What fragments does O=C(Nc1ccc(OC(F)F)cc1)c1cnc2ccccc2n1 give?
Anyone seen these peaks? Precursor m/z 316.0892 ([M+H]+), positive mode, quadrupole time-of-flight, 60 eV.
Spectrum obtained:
75.023: 11
77.039: 34
102.034: 100
104.049: 24
129.045: 67
130.049: 41
131.060: 25
220.087: 17
Ion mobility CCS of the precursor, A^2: 177.9
